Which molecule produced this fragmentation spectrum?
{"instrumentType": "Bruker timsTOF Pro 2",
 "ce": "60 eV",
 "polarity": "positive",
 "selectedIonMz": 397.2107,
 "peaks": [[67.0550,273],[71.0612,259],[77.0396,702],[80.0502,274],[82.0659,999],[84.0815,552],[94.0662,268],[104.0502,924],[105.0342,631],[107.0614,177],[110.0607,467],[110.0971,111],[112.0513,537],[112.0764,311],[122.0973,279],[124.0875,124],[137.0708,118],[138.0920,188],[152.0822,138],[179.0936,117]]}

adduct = [M+H]+
formula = C19H24N8O2
groups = amide, aniline nitrogen, benzene ring, piperidine
smiles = CC(C(=O)N1CCC(c2nc(N(C)C)no2)CC1)n1nnc(-c2ccccc2)n1
